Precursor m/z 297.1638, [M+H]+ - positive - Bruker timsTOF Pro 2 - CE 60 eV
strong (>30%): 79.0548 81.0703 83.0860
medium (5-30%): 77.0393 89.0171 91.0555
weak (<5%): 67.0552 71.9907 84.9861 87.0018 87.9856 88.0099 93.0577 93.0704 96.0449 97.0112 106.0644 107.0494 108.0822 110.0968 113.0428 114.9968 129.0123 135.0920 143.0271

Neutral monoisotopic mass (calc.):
296.1558
Elemental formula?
C15H24N2O2S
Main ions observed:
114.9968 C3H3N2OS+, 97.0112 C5H5S+, 89.0171 C2H5N2S+, 84.9861 C2HN2S+, 83.0860 C6H11+, 81.0703 C6H9+
Suggested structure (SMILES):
O=S(Cc1noc(C2CCCCC2)n1)C1CCCCC1
